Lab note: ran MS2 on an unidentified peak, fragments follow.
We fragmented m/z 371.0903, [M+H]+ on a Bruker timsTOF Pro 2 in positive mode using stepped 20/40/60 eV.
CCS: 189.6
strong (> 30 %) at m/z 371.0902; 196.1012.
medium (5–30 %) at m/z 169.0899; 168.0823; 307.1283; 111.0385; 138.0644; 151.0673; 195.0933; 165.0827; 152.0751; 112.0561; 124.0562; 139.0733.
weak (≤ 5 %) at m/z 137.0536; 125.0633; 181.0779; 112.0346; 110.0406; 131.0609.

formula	C16H19FN2O3S2
name	N-[3-fluoro-5-(morpholin-4-yl)phenyl]-2,5-dimethylthiophene-3-sulfonamide
smiles	Cc1cc(S(=O)(=O)Nc2cc(F)cc(N3CCOCC3)c2)c(C)s1
